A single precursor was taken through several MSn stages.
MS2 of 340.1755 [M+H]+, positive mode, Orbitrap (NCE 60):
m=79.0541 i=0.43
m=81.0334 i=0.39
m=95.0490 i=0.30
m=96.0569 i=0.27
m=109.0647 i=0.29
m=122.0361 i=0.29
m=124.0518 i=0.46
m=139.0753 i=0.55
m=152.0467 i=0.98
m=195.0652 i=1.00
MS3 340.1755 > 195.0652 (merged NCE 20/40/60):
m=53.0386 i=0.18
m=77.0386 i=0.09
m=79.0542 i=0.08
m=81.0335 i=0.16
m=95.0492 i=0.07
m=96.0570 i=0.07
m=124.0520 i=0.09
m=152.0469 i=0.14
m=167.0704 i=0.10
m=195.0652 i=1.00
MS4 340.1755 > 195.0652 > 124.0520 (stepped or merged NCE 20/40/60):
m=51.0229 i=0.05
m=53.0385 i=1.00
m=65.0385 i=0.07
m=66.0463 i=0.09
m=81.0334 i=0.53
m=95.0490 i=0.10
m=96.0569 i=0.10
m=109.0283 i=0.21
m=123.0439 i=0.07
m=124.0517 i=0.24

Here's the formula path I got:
C17H26NO6+ -(C7H15NO2)-> C10H11O4+ -(C3H3O2)-> C7H8O2+
- Proposed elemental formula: C17H25NO6
- Identify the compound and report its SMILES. c1(OC)cc(C(=O)NC(CC(C)C)C(=O)OC)cc(OC)c1OC
